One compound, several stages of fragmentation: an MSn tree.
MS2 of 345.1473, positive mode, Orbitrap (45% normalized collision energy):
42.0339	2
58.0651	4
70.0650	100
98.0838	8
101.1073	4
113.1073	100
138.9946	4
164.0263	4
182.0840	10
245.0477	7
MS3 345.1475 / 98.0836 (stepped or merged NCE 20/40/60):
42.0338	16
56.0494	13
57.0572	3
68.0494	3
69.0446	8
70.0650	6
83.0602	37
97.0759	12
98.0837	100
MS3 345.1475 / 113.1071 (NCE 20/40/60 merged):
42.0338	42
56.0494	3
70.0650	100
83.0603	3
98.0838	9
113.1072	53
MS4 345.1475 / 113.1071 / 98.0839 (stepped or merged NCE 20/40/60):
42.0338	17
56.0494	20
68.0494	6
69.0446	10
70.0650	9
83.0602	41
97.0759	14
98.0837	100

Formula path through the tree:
C18H22ClN4O+, minus C13H12ClN2O gives C5H10N2+
C18H22ClN4O+, minus C12H9ClN2O gives C6H13N2+, minus CH3 gives C5H10N2+
1. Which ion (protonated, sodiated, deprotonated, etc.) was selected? [M+H]+
2. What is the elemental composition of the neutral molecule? C18H21ClN4O
3. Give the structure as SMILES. CN1CCN(CC(C#N)Cc2cc(-c3ccccc3Cl)on2)CC1
